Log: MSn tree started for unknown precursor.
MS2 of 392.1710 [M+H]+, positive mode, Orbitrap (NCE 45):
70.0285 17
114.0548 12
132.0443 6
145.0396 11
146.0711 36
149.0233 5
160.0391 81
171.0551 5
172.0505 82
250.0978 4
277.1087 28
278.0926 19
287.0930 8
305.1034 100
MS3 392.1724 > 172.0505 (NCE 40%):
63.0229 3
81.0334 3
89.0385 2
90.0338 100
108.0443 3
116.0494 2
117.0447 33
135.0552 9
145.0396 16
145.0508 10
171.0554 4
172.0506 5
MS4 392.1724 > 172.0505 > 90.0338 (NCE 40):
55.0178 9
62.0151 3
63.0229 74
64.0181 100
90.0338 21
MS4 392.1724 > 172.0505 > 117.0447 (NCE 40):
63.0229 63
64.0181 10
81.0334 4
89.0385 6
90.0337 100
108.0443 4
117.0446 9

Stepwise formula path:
C21H22N5O3+ -(C12H16N2O2)-> C9H6N3O+ -(C3H2N2O)-> C6H4N+
C21H22N5O3+ -(C12H16N2O2)-> C9H6N3O+ -(C2HNO)-> C7H5N2+
Formula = C21H21N5O3
Smiles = Cc1c(NC(=O)c2ccc(-n3cnnc3)cc2)cccc1C(=O)N1CCOCC1
